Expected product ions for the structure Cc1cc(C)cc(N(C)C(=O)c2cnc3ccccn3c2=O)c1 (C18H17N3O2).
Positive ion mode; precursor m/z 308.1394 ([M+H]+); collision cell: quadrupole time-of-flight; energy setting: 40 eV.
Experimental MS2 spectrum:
# major, >30%
173.0352 [C9H5N2O2+], 105.0451, 78.0347
# moderate, 5-30%
204.1019, 162.0923 [C10H12NO+]
# minor, <5%
147.0544 [C8H7N2O+], 144.0809 [C10H10N+]
